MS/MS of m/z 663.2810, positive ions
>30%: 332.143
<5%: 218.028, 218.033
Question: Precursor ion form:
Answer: [2M+H]+
Question: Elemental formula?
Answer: C17H21N3O2S
Question: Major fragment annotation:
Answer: 332.143 C17H22N3O2S+, 218.028 C11H8NO2S+
Question: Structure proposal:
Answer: COc1ccc(-c2ncc(C(=O)N3CCC(N)CC3C)s2)cc1
Question: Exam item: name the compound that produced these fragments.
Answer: 1-[2-(4-methoxyphenyl)-1,3-thiazole-5-carbonyl]-2-methylpiperidin-4-amine
Question: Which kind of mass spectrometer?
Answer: Bruker timsTOF Pro 2
Question: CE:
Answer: stepped 20/40/60 eV
